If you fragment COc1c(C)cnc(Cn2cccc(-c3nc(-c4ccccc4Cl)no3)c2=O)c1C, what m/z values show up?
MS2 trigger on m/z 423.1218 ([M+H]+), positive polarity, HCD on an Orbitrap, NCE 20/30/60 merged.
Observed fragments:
91.054 46 C7H7+
93.070 214
95.049 47
120.080 612 C8H10N+
150.091 156 C9H12NO+
168.102 223
183.092 45 C12H11N2+
211.087 53 C13H11N2O+
212.094 313
227.118 999 C14H15N2O+
271.108 697
423.121 491 C22H20ClN4O3+
